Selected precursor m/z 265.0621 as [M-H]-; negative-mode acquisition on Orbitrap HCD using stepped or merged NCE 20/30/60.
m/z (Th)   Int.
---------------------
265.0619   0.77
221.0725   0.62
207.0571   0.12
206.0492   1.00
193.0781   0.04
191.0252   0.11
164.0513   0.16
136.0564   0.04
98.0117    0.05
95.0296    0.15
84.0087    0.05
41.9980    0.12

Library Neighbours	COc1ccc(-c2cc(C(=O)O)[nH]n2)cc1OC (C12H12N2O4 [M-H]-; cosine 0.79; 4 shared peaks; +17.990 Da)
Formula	C12H11FN2O4
Precursor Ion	C12H10FN2O4-
Fragments	221.0725 C11H10FN2O2-; 206.0492 C10H7FN2O2-; 164.0513 C9H7FNO-; 95.0296 C6H4F-; 41.9980 CNO-
Diagnostic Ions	41.9980 = cyanate
Smiles	CC1(c2ccc(F)cc2)NC(=O)N(CC(=O)O)C1=O
